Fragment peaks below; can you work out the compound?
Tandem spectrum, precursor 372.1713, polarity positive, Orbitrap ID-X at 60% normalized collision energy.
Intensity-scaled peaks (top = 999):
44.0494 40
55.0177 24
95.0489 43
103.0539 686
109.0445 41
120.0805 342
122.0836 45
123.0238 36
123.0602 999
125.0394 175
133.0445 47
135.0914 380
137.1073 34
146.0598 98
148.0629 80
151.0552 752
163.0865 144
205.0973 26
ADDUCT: [M+H]+
FORMULA: C20H22FN3O3
SMILES: CC(=O)Nc1c(C)cc(NC(=O)NC2COc3ccc(F)cc3C2)cc1C
NAME: N-(4-{[(6-fluoro-3,4-dihydro-2H-1-benzopyran-3-yl)carbamoyl]amino}-2,6-dimethylphenyl)acetamide
